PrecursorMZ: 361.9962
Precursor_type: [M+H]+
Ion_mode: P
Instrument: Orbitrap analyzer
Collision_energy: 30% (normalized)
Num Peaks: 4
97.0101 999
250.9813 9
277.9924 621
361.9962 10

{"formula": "C15H12BrN3OS", "smiles": "O=c1c(NCc2cccs2)nccn1-c1ccc(Br)cc1"}
